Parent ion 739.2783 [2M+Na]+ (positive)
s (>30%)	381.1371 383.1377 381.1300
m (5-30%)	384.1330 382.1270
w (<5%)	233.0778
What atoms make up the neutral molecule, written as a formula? C20H23ClN2O2
Formula, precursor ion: C40H46Cl2N4NaO4+
Instrument: Bruker timsTOF Pro 2
Which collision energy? 40 eV
Collision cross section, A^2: 267.9
